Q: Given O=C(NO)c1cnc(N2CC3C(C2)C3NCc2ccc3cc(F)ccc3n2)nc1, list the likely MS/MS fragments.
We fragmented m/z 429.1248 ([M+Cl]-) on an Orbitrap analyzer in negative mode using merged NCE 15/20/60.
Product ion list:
57.9930 0.22 CNO2-
393.1460 1.00
